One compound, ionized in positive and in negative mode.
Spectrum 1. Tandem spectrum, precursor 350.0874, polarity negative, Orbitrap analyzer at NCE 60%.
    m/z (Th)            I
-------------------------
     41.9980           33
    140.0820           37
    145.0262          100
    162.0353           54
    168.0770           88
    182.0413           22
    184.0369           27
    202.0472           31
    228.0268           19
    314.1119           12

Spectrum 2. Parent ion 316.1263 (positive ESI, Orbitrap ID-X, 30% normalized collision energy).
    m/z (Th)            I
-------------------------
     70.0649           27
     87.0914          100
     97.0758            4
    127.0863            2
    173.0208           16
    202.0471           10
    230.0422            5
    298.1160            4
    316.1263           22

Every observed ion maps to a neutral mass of 315.1180 from 350.0874 as [M+Cl]-, 315.1190 from 316.1263 as [M+H]+.
Q: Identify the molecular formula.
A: C14H16F3N3O2
Q: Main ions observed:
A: from the [M+H]+ precursor, 230.0422 C10H7F3NO2+, 202.0471 C9H7F3NO+, 173.0208 C8H4F3O+, 87.0914 C4H11N2+, 70.0649 C4H8N+
Q: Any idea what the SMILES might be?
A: c1c(C(=O)NCC(=O)NC2CCNC2)cccc1C(F)(F)F
